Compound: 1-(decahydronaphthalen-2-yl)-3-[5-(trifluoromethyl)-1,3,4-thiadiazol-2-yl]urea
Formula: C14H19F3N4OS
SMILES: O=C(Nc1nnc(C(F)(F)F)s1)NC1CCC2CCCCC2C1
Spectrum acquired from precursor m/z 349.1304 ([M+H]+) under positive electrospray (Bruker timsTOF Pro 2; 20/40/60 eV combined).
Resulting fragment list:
91.011 -> 39
111.017 -> 30
149.994 -> 54
170.001 -> 1000 <C3H3F3N3S+>
349.131 -> 24 <C14H20F3N4OS+>
